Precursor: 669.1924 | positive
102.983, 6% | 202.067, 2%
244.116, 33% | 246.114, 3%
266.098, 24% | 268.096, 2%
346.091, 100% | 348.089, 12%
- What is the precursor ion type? [2M+Na]+
- So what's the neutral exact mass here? 323.1014
- what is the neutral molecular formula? C16H21NO2S2
- Annotate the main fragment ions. 346.091 C16H21NNaO2S2+, 266.098 C15H17NNaS+, 102.983 CH4NaO2S+
- Which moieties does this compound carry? sulfone; benzene ring; thiazole
- Structural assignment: CC(C)c1ccc(-c2csc(C(C)(C)S(C)(=O)=O)n2)cc1
- MS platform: Bruker timsTOF Pro 2
- Which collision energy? 20/40/60 eV combined
- Collision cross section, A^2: 240.1
